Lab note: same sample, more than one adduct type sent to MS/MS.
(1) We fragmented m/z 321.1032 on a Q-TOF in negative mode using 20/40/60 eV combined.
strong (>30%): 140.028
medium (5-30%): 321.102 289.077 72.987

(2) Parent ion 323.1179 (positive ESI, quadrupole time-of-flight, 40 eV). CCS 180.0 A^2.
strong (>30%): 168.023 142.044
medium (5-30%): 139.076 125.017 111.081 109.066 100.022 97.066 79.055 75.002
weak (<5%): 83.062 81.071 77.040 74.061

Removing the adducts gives 322.1105 from 321.1032 as [M-H]-; 322.1106 from 323.1179 as [M+H]+.
- Give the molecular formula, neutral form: C14H18N4O3S
- For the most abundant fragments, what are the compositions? from the [M-H]- precursor, 289.077 C13H13N4O2S-, 140.028 C5H6N3S-
- Top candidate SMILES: c1(C)ccc(C(COC)NC(=O)Nc2nnc(C3CC3)s2)o1
- Assigned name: 3-(5-cyclopropyl-1,3,4-thiadiazol-2-yl)-1-[2-methoxy-1-(5-methylfuran-2-yl)ethyl]urea
